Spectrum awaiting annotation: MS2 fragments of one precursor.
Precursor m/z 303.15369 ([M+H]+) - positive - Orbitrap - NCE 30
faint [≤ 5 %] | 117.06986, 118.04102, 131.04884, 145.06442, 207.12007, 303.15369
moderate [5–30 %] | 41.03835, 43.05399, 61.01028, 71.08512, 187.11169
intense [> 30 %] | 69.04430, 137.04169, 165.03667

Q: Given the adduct [M+H]+, what is the neutral mass? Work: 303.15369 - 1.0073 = 302.1464 Da.
Formula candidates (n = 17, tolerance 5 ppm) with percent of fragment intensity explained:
C14H23FN2O2S 0.0 ppm, 94%
C15H27O2PS -1.7 ppm, 64%
C17H22N2OS +3.7 ppm, 100%
C9H18N8O4 +4.3 ppm, 85%
Note: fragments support C17H22N2OS best. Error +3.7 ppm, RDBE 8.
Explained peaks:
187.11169 C13H15O+, loss of C4H8N2S
165.03667 C9H9OS+, loss of C8H14N2
137.04169 C8H9S+, loss of C9H14N2O
71.08512 C5H11+, loss of C12H12N2OS
69.04430 C3H5N2+, loss of C14H18OS
43.05399 C3H7+, loss of C14H16N2OS
41.03835 C3H5+, loss of C14H18N2OS
Likely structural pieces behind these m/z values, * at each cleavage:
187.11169 *C=C(*)c1ccccc1OCCCCC
165.03667 *Oc1ccccc1C(*)=CSC
71.08512 *CCCCC
69.04430 *n1ccnc1
The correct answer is Neticonazole, C17H22N2OS, SMILES CCCCCOc1ccccc1C(=CSC)n1ccnc1.
Isomeric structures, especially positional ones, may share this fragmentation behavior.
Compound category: Benzenoids / Phenol ethers
